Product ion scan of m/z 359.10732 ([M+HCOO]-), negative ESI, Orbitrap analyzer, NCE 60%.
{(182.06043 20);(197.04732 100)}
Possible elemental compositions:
C17H18N2O2S (+0.7 ppm), C14H16F2N2O4 (+4.2 ppm), C12H18F4N2OS (+4.8 ppm); 25 CHNOPSFCl formulas within 5 ppm
Provide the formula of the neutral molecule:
C17H18N2O2S
